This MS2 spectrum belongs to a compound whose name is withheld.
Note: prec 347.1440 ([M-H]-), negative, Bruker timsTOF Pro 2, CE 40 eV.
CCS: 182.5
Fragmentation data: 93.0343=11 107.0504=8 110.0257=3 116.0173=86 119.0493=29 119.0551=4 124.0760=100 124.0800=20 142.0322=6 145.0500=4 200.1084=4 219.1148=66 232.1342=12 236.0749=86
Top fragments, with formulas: 236.0749 C12H14NO2S-; 219.1148 C12H15N2O2-; 142.0322 C6H8NOS-; 124.0760 C7H10NO-; 119.0493 C8H7O-; 116.0173 C4H6NOS-; 107.0504 C7H7O-; 93.0343 C6H5O-. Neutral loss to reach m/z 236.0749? C6H9NO. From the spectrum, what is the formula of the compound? C18H24N2O3S. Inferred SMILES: COc1ccccc1C(C)NC(=O)C1CSCN1C(=O)C1CCC1.
